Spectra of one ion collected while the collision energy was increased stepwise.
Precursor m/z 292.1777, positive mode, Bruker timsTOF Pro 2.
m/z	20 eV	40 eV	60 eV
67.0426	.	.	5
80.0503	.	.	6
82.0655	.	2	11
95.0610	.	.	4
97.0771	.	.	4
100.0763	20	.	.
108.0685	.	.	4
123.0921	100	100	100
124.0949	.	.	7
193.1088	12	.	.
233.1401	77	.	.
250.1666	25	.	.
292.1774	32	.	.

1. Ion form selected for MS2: [M+H]+
2. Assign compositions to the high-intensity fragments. 250.1666 C12H20N5O+, 233.1401 C12H17N4O+, 193.1088 C9H13N4O+, 123.0921 C7H11N2+, 100.0763 C5H10NO+, 82.0655 C5H8N+
3. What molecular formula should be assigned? C14H21N5O2
4. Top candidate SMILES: CC(=O)NC(C)(C)c1noc(C(C)c2c(C)n[nH]c2C)n1
5. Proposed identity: N-(2-{5-[1-(3,5-dimethyl-1H-pyrazol-4-yl)ethyl]-1,2,4-oxadiazol-3-yl}propan-2-yl)acetamide
